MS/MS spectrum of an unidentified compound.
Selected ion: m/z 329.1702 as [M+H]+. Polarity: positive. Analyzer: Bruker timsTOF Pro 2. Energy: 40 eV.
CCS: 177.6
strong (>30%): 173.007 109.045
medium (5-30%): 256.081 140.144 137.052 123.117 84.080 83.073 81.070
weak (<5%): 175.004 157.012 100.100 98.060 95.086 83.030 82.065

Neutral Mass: 328.1621
Formula: C16H25FN2O2S
Groups: secondary amine; sulfonamide; benzene ring; piperidine; aryl fluoride
Smiles: Cc1cc(S(=O)(=O)NC2CC(C)(C)NC(C)(C)C2)ccc1F
Name: 4-fluoro-3-methyl-N-(2,2,6,6-tetramethylpiperidin-4-yl)benzene-1-sulfonamide
